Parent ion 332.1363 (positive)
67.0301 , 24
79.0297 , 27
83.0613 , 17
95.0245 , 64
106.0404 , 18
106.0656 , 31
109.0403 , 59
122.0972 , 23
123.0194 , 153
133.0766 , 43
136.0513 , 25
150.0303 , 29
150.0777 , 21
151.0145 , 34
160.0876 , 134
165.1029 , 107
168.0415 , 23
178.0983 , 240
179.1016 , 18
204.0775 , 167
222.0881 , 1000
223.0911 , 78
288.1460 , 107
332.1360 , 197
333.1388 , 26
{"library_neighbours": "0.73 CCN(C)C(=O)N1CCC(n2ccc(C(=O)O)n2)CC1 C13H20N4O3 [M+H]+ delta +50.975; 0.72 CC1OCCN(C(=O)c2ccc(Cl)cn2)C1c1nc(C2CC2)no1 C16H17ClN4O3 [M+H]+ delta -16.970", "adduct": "[M+H]+", "neutral_mass": "331.1281", "candidate_formulas": "C10H20F3N5O2S (+0.1 ppm), C16H13N9 (-1.1 ppm), C15H17N5O4 (+2.9 ppm), C14H28Cl2FNS (-4.0 ppm); 52 CHNOPSFCl formulas within 10 ppm", "formula": "C15H17N5O4", "smiles": "n1c(C2CC2)noc1C(NC(=O)c1cnc(C(=O)O)cn1)C(C)C", "instrument": "Bruker timsTOF Pro 2", "collision_energy": "stepped 20/40/60 eV", "ccs": "181.1"}
